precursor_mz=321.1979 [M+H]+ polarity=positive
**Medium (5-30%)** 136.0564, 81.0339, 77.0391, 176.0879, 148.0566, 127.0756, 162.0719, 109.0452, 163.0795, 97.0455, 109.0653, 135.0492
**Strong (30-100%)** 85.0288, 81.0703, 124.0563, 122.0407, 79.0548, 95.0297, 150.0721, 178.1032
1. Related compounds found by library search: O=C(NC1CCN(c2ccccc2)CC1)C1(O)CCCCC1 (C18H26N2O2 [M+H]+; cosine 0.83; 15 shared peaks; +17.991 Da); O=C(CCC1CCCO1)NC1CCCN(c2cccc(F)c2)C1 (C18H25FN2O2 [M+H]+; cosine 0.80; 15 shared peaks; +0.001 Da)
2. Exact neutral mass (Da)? 320.1900
3. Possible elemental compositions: C15H26F2N2O3 (-1.6 ppm), C18H25FN2O2 (+1.9 ppm), C13H23F3N6 (-9.4 ppm), C16H24F4N2 (+9.6 ppm); 18 CHNOPSFCl formulas within 10 ppm
4. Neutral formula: C18H25FN2O2
5. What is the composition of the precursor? C18H26FN2O2+
6. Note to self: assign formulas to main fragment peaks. 124.0563 C7H7FN+; 122.0407 C7H5FN+; 85.0288 C4H5O2+; 81.0703 C6H9+; 79.0548 C6H7+
7. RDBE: 7
8. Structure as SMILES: C1CN(c2cccc(F)c2)CCC1NC(=O)CCC1CCCO1
9. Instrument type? Bruker timsTOF Pro 2
10. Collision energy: 60 eV
11. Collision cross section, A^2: 176.8
